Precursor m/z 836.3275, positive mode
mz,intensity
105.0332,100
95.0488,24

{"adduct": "[M+H-H2O]+", "neutral_mass": "853.3310", "formula": "C47H51NO14", "fragments": "105.0332 C7H5O+; 95.0488 C6H7O+", "diagnostic_ions": "105.0332 = benzoyl", "smiles": "CC(=O)OC1C(=O)C2(C)C(O)CC3OCC3(OC(C)=O)C2C(OC(=O)c2ccccc2)C2(O)CC(OC(=O)C(O)C(NC(=O)c3ccccc3)c3ccccc3)C(C)=C1C2(C)C", "reported_from": "Taxus cuspidata, Taxus baccata and 8 more", "instrument": "Orbitrap ID-X", "collision_energy": "NCE 60%"}
